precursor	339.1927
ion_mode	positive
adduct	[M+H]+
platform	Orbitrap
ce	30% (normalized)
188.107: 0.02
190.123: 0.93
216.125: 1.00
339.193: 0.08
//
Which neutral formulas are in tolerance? C10H23F5N6O (+0.2 ppm), C18H22N6O (-0.3 ppm), C10H26N8O3S (+1.7 ppm), C13H22F4N6 (+3.6 ppm), C15H23FN6O2 (-3.6 ppm); 19 CHNOPSFCl formulas within 5 ppm. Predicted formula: C18H22N6O. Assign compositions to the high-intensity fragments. 216.125 C11H14N5+; 190.123 C12H16NO+. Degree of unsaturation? 11. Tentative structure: COc1cccc(N2CCCC(Nc3ncnc4c3cnn4C)C2)c1.
